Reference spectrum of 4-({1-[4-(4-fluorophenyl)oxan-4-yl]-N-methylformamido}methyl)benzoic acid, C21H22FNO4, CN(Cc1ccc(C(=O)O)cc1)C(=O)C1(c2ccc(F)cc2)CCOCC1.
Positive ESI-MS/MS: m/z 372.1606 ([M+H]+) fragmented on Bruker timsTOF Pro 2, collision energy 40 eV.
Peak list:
77.0383  4 <C6H5+>
103.0542  5 <C8H7+>
105.0332  7 <C7H5O+>
107.0493  13 <C7H7O+>
109.0452  93 <C7H6F+>
121.0450  35 <C8H6F+>
123.0237  3
123.0606  47 <C8H8F+>
129.0695  4 <C10H9+>
133.0442  2 <C9H6F+>
135.0441  34 <C8H7O2+>
135.0605  47 <C9H8F+>
137.0765  3 <C9H10F+>
146.0529  10 <C10H7F+>
148.0759  3 <C9H10NO+>
149.0763  100 <C10H10F+>
151.0557  14 <C9H8FO+>
151.0919  5 <C10H12F+>
161.0764  30 <C11H10F+>
179.0868  38 <C11H12FO+>
